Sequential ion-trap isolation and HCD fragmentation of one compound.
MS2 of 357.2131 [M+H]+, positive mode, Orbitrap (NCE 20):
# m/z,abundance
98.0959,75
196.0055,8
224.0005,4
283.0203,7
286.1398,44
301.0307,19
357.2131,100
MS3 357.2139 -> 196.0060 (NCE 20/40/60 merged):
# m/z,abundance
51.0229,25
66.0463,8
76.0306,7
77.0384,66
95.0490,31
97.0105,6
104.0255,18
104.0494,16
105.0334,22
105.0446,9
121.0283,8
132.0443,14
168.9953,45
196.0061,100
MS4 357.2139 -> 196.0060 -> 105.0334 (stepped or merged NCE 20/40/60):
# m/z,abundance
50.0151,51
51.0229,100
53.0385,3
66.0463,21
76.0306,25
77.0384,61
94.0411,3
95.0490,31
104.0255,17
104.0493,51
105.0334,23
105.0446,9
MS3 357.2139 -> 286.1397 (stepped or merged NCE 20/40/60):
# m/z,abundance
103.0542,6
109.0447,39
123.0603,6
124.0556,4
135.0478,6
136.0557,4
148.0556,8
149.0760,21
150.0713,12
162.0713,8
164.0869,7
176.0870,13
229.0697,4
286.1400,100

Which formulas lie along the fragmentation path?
C22H27F2N2+ -(C4H9N)-> C18H18F2N+
Question: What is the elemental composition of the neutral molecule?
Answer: C22H26F2N2
Question: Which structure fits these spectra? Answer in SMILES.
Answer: Fc1ccc(C2CCCN(CCN3CCCC3)c3cc(F)ccc32)cc1
